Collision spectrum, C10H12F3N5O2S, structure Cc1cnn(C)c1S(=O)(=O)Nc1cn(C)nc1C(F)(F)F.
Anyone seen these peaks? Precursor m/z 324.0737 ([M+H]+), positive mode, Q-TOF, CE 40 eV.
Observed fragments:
[70.0536,3]
[81.0455,3]
[95.0614,5]
[96.0689,6]
[97.0764,93]
[122.0718,3]
[136.0874,15]
[144.0368,8]
[145.0447,4]
[164.0437,100]
[188.0938,8]
[189.1016,5]
[190.1083,4]
[205.0760,5]
[220.1013,5]
[240.1060,12]
Collision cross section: 160.1
